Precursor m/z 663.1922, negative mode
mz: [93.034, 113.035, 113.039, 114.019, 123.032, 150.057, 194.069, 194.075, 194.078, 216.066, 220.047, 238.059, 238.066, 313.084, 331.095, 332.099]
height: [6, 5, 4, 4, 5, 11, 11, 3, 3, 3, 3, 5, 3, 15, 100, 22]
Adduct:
[2M-H]-
Anyone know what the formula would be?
C16H16N2O6
Can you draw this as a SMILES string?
NC(=O)CC(NC(=O)c1ccc(COc2ccccc2)o1)C(=O)O
Instrument:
Bruker timsTOF Pro 2
Collision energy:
20/40/60 eV combined
CCS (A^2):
245.0
